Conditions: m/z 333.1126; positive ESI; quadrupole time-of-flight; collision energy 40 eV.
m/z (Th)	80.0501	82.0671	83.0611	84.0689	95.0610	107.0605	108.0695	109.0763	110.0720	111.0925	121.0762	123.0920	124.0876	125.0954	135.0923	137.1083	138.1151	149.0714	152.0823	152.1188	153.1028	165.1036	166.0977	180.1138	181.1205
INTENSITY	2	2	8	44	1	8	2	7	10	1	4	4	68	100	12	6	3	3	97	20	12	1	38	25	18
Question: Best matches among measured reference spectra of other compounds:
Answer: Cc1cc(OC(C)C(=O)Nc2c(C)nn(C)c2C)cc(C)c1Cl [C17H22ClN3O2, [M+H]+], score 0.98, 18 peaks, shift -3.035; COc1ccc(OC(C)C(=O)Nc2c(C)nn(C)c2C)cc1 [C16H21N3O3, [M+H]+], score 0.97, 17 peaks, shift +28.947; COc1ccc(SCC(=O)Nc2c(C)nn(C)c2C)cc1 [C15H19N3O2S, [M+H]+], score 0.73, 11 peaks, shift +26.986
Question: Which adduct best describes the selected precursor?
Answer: [M+H]+
Question: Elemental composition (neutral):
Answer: C16H17ClN4O2
Question: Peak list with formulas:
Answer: 180.1138 C9H14N3O+, 166.0977 C8H12N3O+, 152.1188 C8H14N3+, 152.0823 C7H10N3O+, 124.0876 C6H10N3+
Question: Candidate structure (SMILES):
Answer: Cc1nn(C)c(C)c1NC(=O)C(C)Oc1ccc(C#N)cc1Cl
